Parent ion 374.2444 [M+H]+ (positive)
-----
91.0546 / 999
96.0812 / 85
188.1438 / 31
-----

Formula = C21H31N3O3
Diagnostic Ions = 91.0546 = benzyl/tropylium
Smiles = CC1(C(=O)NCC2(C(N)=O)CCOCC2)CCN(Cc2ccccc2)CC1
Name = 1-benzyl-N-[(4-carbamoyloxan-4-yl)methyl]-4-methylpiperidine-4-carboxamide
Instrument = Bruker timsTOF Pro 2
Collision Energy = 60 eV
Ccs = 194.1
